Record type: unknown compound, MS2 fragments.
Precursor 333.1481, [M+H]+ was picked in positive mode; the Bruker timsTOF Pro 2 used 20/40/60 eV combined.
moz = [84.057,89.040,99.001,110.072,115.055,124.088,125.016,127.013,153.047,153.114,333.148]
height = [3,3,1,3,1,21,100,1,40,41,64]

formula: C17H21ClN4O
smiles: Cn1cnnc1C1CCN(C(=O)C(C)(C)c2ccccc2Cl)C1
